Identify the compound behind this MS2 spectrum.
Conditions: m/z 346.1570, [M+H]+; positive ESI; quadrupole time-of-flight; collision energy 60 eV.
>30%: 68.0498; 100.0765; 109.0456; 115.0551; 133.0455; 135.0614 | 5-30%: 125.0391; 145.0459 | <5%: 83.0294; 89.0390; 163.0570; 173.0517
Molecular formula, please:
C18H20FN3O3
Substructure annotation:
amide, methoxy, benzene ring, pyrrolidine, aryl fluoride
Enter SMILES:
COC1CC(c2nc(C)no2)N(C(=O)CC=Cc2ccccc2F)C1
